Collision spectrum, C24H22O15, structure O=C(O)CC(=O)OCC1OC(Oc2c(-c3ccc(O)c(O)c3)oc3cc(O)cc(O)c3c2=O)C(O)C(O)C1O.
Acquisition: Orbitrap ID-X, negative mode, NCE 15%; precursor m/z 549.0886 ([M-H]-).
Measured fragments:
mz: 505.097,301.034,300.026
INTENSITY: 1.000,0.094,0.048
